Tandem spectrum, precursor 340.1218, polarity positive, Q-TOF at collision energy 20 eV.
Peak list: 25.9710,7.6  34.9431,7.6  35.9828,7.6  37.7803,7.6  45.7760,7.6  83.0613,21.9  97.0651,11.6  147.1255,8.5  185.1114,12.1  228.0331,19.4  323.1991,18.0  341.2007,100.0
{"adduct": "[M+H]+", "formula": "C16H21NO5S", "smiles": "COC(=O)Cc1cc(OC)ccc1S(=O)(=O)N1CCC=C(C)C1"}
